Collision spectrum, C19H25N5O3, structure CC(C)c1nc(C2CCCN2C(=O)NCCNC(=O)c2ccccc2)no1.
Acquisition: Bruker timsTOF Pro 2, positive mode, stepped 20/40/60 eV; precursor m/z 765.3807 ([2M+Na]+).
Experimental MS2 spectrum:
70.066 : 4% / 105.034 : 2% / 213.064 : 8% / 282.122 : 2% / 394.186 : 100%
Collision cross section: 277.8
